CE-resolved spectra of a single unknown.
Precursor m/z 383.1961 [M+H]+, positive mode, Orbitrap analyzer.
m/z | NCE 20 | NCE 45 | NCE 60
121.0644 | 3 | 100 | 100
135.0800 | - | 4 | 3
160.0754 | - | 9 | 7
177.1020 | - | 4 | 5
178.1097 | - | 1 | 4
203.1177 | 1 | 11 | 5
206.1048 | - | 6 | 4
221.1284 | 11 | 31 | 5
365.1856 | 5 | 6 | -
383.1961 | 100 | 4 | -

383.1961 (C22H27N2O4+) is most intense at low collision energy but is overtaken by 121.0644 (C8H9O+) at high collision energy.
formula: C22H26N2O4
smiles: COc1ccc(CCC(=O)Nc2ccc(OC)c(N3CCCCC3=O)c2)cc1
